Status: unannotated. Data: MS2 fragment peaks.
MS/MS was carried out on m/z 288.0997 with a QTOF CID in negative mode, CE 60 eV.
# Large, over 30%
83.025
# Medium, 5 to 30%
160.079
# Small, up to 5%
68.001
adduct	[M-H]-
formula	C14H15N3O4
smiles	CCC(NC(=O)c1cccc(C(=O)O)c1)c1noc(C)n1
